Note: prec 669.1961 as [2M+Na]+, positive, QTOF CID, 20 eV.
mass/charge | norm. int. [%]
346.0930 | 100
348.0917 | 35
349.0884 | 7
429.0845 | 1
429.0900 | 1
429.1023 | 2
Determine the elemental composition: C15H18ClN3O3.
